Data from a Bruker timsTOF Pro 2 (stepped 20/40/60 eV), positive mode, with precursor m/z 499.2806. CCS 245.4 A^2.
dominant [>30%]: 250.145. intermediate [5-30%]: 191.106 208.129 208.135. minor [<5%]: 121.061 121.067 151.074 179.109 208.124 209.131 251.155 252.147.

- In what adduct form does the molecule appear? [2M+H]+
- Neutral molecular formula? C14H19NO3
- Precursor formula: C28H39N2O6+
- Best-matching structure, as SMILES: COc1cc(OC)cc(C2CCN(C(C)=O)C2)c1
